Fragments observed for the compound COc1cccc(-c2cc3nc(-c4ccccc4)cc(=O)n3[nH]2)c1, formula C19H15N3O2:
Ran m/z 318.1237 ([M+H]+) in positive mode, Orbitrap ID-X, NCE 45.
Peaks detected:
103.0535 (9), 146.0595 (38), 173.0706 (25), 176.0932 (7), 207.0915 (50), 216.1239 (14), 275.1055 (32), 276.1134 (48), 303.1006 (18), 318.1235 (100)
